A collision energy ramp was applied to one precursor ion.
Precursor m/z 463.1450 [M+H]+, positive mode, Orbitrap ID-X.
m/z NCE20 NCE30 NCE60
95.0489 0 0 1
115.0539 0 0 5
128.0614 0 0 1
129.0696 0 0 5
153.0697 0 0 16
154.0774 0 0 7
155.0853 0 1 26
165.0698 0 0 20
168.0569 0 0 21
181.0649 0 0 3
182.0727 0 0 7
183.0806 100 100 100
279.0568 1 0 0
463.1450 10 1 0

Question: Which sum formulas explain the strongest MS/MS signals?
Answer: 183.0806 C13H11O+, 168.0569 C12H8O+, 165.0698 C13H9+, 155.0853 C12H11+, 153.0697 C12H9+
Question: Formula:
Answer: C21H20F6N2O3
Question: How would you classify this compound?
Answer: Benzene and substituted derivatives / Diphenylethers
Question: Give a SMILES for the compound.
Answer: O=C(OC(C(F)(F)F)C(F)(F)F)N1CCN(Cc2cccc(Oc3ccccc3)c2)CC1
